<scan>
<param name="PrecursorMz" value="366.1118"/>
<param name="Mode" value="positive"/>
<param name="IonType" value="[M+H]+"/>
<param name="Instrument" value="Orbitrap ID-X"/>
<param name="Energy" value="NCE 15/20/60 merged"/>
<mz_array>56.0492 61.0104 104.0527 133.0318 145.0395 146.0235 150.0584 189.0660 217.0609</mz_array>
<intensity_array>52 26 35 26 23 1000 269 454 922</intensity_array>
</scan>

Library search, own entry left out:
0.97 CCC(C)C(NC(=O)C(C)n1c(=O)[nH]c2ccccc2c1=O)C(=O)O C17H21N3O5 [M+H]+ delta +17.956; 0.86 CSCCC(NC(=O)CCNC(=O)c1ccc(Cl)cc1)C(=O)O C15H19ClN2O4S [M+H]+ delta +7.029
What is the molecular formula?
C16H19N3O5S
Sum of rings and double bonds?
9
What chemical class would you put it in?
Organic acids and derivatives / Carboxylic acids and derivatives
Title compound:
EiM07-17664
Structural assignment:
CSCCC(NC(=O)C(C)n1c(=O)[nH]c2ccccc2c1=O)C(=O)O
